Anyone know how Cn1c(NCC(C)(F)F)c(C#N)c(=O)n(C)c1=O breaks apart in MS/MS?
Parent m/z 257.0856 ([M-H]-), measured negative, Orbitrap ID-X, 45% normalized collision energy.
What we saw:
strong (>30%): 64.0062 79.0297 143.0421 237.0788
medium (5-30%): 65.9981 103.0297 123.0359 133.0404 164.0459 190.0616 257.0848
